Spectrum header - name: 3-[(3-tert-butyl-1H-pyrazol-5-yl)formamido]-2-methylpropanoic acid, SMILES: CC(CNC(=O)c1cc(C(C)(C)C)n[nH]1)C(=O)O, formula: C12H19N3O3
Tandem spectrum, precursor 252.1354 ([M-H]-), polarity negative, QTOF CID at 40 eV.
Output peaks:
Major (30-100%): 123.093 [C7H11N2-], 166.099 [C8H12N3O-]. Moderate (5-30%): 81.046, 148.089 [C8H10N3-], 178.100 [C9H12N3O-]. Minor (0-5%): 85.030 [C4H5O2-], 107.062 [C6H7N2-], 108.067, 132.057 [C7H6N3-].
Collision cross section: 166.8
